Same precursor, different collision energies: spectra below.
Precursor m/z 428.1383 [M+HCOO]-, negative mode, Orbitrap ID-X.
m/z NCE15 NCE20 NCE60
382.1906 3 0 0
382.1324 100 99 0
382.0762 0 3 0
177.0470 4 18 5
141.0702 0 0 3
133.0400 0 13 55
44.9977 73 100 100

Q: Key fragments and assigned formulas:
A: 382.1324 C21H21ClN3O2-, 177.0470 C11H10Cl-
Q: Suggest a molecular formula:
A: C21H22ClN3O2
Q: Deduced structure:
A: O=C(NCCn1cc(-c2ccco2)cn1)C1(c2ccc(Cl)cc2)CCCC1
